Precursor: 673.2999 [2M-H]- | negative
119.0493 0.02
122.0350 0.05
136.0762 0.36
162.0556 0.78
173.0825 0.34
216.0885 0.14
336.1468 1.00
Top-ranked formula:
C18H19N5O2
Proposed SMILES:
Cc1cc(NC(=O)NCCc2cccc(O)c2)n(-c2ccccn2)n1
MS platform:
Bruker timsTOF Pro 2
Collision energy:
40 eV
CCS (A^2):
243.2
